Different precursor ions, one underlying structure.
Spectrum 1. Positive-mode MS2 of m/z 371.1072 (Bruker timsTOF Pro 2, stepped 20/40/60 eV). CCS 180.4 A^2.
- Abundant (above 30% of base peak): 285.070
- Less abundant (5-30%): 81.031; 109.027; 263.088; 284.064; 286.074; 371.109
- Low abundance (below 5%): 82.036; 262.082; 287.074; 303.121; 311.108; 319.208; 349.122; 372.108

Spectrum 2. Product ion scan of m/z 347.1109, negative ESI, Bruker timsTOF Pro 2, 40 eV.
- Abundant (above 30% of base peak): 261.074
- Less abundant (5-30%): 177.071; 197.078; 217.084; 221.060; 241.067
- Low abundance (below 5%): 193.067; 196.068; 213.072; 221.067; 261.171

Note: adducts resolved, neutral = 348.1180 from 371.1072 as [M+Na]+, 348.1182 from 347.1109 as [M-H]-.
1. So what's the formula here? C19H18F2O4
2. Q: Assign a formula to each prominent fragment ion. from the [M+Na]+ precursor, 285.070 C15H12F2NaO2+, 284.064 C17H10F2O2+, 263.088 C15H13F2O2+, 109.027 C4H6NaO2+, 81.031 C3H6NaO+
3. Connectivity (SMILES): CC(C)(Oc1cc2c(cc1-c1cccc(C(F)F)c1)CCO2)C(=O)O
